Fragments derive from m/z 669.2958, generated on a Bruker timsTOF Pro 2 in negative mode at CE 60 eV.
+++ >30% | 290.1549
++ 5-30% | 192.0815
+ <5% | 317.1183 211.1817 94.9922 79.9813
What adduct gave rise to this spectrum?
[2M-H]-
Formula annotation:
C13H25N3O5S
Annotated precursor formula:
C26H49N6O10S2-
Functional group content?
carboxylic acid, amide, sulfonamide, piperidine
Structure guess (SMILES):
CCC(CC)(C(=O)O)C(=O)N1CCCC(CNS(N)(=O)=O)C1
